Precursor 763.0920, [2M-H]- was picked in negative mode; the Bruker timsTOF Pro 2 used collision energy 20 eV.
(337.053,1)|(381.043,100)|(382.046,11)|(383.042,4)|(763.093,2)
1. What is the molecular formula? C15H15ClN4O4S
2. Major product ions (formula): 381.043 C15H14ClN4O4S-
